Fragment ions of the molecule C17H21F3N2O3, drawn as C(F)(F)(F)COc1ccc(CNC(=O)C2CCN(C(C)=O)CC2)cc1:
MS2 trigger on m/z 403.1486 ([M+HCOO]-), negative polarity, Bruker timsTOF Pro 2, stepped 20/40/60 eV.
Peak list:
strong (>30%): 315.1321 [C15H18F3N2O2-] 357.1424 [C17H20F3N2O3-]
medium (5-30%): 120.0457 [C7H6NO-] 231.1138 [C13H15N2O2-] 273.1241 [C15H17N2O3-]
weak (<5%): 298.1055 [C15H15F3NO2-]
